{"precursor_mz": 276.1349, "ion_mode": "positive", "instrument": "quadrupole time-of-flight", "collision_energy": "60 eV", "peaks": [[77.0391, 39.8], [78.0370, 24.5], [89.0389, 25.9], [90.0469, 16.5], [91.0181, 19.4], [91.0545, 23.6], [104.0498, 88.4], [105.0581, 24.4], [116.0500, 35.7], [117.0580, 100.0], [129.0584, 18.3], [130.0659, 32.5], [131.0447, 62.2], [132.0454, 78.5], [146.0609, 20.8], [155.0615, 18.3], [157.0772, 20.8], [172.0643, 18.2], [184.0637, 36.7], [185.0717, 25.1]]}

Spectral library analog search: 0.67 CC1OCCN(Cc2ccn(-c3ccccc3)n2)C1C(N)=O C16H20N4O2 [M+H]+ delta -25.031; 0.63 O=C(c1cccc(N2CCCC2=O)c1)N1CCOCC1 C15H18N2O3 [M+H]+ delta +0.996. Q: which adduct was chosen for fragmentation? [M+H]+. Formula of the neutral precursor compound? C14H17N3O3. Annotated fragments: 132.0454 C8H6NO+; 117.0580 C8H7N+; 104.0498 C7H6N+. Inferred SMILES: COCc1nc2cc(NC3CCN(C)C3=O)ccc2o1. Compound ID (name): 3-{[2-(methoxymethyl)-1,3-benzoxazol-5-yl]amino}-1-methylpyrrolidin-2-one.
